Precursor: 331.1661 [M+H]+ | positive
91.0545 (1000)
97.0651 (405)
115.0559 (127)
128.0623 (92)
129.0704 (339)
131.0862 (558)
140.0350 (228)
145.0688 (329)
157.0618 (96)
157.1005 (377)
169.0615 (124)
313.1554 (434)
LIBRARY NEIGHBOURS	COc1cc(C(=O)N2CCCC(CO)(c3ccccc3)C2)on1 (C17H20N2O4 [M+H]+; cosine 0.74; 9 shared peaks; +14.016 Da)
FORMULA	C18H22N2O4
FRAGMENTS	313.1554 C18H21N2O3+; 131.0862 C10H11+; 91.0545 C7H7+
NEUTRAL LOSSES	H2O (water) to 313.1554
DIAGNOSTIC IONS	91.0545 = benzyl/tropylium
GROUPS	amide; alcohol; methoxy; benzene ring; pyrrolidine
NAME	{2-benzyl-1-[5-(methoxymethyl)-1,2-oxazole-3-carbonyl]pyrrolidin-2-yl}methanol
SMILES	COCc1cc(C(=O)N2CCCC2(CO)Cc2ccccc2)no1
INSTRUMENT	Bruker timsTOF Pro 2
COLLISION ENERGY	20/40/60 eV combined
CCS	177.1
